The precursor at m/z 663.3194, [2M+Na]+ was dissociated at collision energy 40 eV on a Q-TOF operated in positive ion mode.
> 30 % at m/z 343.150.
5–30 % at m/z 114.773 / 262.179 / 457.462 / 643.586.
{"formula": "C19H20N4O", "rdbe": "12"}
